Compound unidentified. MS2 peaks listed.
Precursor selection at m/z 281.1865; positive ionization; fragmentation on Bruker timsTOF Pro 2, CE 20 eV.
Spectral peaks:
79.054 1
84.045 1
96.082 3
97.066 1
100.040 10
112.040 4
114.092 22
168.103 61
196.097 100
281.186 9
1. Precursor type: [M+H]+
2. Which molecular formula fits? C15H24N2O3
3. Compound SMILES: C1CCCC1NC(=O)CCC(=O)N1CC(O)(C2CC2)C1
